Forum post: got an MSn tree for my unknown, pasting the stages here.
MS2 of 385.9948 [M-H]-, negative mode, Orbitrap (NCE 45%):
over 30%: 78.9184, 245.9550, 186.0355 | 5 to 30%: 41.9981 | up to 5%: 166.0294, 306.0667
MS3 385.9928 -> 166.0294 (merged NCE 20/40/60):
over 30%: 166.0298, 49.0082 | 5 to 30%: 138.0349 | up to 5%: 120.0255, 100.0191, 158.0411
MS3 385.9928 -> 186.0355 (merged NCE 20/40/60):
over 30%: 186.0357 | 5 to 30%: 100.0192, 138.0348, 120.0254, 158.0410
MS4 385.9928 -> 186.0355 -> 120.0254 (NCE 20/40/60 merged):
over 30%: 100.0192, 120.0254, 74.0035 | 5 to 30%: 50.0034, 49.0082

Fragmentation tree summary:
C17H10BrFN3O2- -(C6H6BrFN2O)-> C11H4NO-
What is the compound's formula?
C17H11BrFN3O2
What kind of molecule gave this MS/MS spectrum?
Carbonyl compounds
Structural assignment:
O=C(Nc1cccnc1)c1cc(C(=O)c2c(F)cccc2Br)c[nH]1
Title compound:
ERK5-IN-2
